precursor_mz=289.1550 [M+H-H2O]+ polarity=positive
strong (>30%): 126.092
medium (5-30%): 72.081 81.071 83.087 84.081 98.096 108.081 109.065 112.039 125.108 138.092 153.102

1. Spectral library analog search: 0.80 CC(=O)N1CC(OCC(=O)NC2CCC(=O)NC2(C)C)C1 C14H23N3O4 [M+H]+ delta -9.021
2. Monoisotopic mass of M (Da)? 306.1580
3. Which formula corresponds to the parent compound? C16H22N2O4
4. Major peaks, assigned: 138.092 C8H12NO+, 126.092 C7H12NO+, 108.081 C7H10N+, 98.096 C6H12N+, 81.071 C6H9+
5. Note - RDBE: 7
6. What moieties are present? amide; lactam; alcohol; benzene ring
7. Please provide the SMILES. O(CC(=O)NC1CCC(=O)NC1(C)C)c1ccc(CO)cc1
8. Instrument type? Bruker timsTOF Pro 2
9. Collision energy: 40 eV
10. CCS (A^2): 163.2
